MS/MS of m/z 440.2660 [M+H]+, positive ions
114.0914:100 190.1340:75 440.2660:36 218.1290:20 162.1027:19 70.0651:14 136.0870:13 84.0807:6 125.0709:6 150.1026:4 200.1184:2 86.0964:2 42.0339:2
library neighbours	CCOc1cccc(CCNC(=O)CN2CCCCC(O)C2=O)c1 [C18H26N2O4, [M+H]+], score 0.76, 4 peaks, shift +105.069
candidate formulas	C24H33N5O3 (+0.9 ppm), C20H38FNO8 (+1.3 ppm), C14H31F6N9 (-4.4 ppm); 32 CHNOPSFCl formulas within 5 ppm
formula	C24H33N5O3
fragments	218.1290 C12H16N3O+, 190.1340 C11H16N3+, 162.1027 C9H12N3+, 136.0870 C7H10N3+, 125.0709 C6H9N2O+, 114.0914 C6H12NO+, 84.0807 C5H10N+, 70.0651 C4H8N+
diagnostic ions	84.0807 = tetrahydropyridinium (piperidine type)
smiles	Cc1cc(C)nc(N2CCCC(C(=O)Nc3ccccc3OCCN3CCOCC3)C2)n1
name	EiM08-38574
instrument	Orbitrap ID-X
collision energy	merged NCE 20/45/60
